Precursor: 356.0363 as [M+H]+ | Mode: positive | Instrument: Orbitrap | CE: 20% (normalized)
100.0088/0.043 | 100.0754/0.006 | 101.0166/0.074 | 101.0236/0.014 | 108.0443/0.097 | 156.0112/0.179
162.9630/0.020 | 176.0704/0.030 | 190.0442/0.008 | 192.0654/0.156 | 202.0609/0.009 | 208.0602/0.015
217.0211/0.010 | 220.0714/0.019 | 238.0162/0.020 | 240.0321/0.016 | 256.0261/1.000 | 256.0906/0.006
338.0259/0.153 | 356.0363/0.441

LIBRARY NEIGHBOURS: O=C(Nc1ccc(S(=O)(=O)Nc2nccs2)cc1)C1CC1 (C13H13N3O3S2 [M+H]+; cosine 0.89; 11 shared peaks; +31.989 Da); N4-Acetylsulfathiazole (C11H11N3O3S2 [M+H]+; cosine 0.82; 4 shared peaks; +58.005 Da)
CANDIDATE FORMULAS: C14H3F6N5 (-0.7 ppm), C13H13N3O5S2 (-1.8 ppm), C9H9F4N7S2 (-1.9 ppm), C15H14ClNO5S (+2.5 ppm), C21H6FNO4 (+2.6 ppm); 63 CHNOPSFCl formulas within 5 ppm
FORMULA: C13H13N3O5S2
PRECURSOR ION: C13H14N3O5S2+
CLASS: Benzenoids > Benzene and substituted derivatives > Benzenesulfonamides
SMILES: O=C(O)CCC(=O)Nc1ccc(S(=O)(=O)Nc2nccs2)cc1
NAME: succinylsulfathiazole
